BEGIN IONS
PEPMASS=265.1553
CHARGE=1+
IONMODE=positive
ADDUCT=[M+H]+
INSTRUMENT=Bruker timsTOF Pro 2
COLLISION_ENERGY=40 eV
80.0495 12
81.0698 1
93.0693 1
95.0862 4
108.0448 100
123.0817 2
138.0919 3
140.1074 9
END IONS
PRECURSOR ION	C14H21N2O3+
FRAGMENTS	140.1074 C8H14NO+, 138.0919 C8H12NO+, 108.0448 C6H6NO+, 95.0862 C7H11+, 80.0495 C5H6N+
FORMULA	C14H20N2O3
GROUPS	carboxylic acid; amide; piperidine
SMILES	Cn1cccc1C(=O)N1CCCCC1CCC(=O)O
